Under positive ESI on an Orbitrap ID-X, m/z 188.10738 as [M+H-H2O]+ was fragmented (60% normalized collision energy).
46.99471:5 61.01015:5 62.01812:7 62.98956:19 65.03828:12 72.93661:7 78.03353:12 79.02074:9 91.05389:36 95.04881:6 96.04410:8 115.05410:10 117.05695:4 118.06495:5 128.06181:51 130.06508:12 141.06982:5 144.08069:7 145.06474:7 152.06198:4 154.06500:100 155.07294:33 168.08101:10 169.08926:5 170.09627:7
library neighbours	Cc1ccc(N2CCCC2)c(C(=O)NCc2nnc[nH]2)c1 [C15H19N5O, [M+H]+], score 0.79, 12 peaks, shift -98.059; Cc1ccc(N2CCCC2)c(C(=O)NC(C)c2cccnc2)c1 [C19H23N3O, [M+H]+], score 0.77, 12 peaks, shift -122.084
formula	C12H15NO2
fragments	154.06500 C11H8N+, 128.06181 C10H8+, 91.05389 C7H7+
groups	carboxylic acid; aniline nitrogen; benzene ring; pyrrolidine
smiles	Cc1ccc(N2CCCC2)c(C(=O)O)c1
